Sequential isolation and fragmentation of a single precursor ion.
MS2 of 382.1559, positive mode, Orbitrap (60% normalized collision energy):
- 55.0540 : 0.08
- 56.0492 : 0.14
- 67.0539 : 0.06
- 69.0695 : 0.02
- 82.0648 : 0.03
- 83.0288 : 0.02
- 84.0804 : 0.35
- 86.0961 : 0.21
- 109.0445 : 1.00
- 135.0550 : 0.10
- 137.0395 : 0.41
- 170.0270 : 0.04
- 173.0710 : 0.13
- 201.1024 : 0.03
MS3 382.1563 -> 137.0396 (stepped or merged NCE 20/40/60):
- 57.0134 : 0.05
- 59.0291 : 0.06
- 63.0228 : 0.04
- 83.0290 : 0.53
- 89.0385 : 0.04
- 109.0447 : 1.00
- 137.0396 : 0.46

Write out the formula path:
C21H21FN3O3+ -(C13H15N3O2)-> C8H6FO+
What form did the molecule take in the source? [M+H]+. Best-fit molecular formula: C21H20FN3O3. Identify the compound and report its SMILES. O=C(C1Cc2cc(F)ccc2O1)N1CCC(n2c(=O)[nH]c3ccccc32)CC1.
